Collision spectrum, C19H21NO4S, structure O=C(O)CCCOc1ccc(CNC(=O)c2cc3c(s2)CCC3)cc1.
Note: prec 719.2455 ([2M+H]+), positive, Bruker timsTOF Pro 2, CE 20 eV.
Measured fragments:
+++ (above 30% of base peak):
193.086 [C11H13O3+]; 360.127 [C19H22NO4S+]
+ (below 5%):
107.050 [C7H7O+]; 180.048 [C9H10NOS+]
Collision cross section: 261.7
